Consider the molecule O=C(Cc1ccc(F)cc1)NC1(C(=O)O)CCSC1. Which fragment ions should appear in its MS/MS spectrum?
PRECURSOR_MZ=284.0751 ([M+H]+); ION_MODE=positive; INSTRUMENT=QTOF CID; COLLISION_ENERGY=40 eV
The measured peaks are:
83.030 0.05
85.012 0.12
87.028 0.14 C4H7S+
102.038 0.28 C4H8NS+
109.046 1.00 C7H6F+
131.017 0.31
148.044 0.05 C5H10NO2S+
